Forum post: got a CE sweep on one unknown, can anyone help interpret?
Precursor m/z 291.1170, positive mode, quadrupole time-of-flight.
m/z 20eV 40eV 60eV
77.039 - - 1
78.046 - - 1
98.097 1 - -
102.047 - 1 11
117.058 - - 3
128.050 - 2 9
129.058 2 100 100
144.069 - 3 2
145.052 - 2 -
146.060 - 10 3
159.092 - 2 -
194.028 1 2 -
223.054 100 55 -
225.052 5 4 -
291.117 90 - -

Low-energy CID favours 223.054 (C10H11N2O2S+), whereas high-energy CID favours 129.058 (C9H7N+).
Question: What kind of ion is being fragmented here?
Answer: [M+H]+
Question: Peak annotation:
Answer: 223.054 C10H11N2O2S+; 129.058 C9H7N+
Question: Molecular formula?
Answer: C15H18N2O2S
Question: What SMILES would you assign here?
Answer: CC(C1CC1)N(C)S(=O)(=O)c1cccc2ccncc12
Question: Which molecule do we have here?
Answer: N-(1-cyclopropylethyl)-N-methylisoquinoline-8-sulfonamide
